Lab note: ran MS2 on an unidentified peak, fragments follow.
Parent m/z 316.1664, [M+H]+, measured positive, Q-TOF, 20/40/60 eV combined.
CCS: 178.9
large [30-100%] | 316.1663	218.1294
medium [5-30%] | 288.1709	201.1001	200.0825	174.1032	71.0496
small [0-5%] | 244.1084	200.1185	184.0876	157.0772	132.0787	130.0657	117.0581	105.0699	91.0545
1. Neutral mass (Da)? 315.1583
2. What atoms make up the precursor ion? C17H22N3O3+
3. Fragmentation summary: 288.1709 C16H22N3O2+, 218.1294 C12H16N3O+, 200.0825 C11H10N3O+, 174.1032 C10H12N3+, 71.0496 C4H7O+
4. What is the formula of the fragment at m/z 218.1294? C12H16N3O+
5. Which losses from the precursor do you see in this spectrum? CO (carbon monoxide) to 288.1709
6. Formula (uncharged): C17H21N3O3
7. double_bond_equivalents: 9
8. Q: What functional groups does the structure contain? amide; alcohol; benzene ring; pyrazole
9. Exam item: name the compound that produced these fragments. N-[1-(2-hydroxyethyl)-3-(2-methylphenyl)-1H-pyrazol-5-yl]oxolane-2-carboxamide
10. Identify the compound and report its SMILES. Cc1ccccc1-c1cc(NC(=O)C2CCCO2)n(CCO)n1
